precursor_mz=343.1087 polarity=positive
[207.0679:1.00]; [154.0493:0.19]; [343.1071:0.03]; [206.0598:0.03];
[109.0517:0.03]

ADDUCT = [M]+
FORMULA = C18H18ClN3O2
SMILES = Cn1cccc(C(=O)N2CCN(C3CC3)c3ccc(Cl)cc32)c1=O
INSTRUMENT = Orbitrap ID-X
COLLISION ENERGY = 20% (normalized)
